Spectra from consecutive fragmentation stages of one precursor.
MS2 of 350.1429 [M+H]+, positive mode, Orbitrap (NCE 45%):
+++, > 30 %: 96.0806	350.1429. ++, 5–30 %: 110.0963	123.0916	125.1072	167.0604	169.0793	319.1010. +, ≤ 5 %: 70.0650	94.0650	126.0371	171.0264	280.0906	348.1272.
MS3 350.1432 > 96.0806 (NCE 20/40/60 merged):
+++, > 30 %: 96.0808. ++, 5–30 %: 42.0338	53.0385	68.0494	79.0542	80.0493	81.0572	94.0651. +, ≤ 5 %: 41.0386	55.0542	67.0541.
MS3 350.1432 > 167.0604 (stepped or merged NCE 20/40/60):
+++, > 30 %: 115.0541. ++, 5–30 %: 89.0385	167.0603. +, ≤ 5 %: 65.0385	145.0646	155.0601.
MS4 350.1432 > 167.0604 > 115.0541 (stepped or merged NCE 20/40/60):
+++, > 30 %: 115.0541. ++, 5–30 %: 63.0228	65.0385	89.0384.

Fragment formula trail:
C19H20N5S+ -(C13H10N4S)-> C6H10N+
1. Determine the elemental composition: C19H19N5S
2. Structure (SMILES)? CN1CCC(c2nnc3sc(-c4ccc5ccccc5c4)nn23)CC1
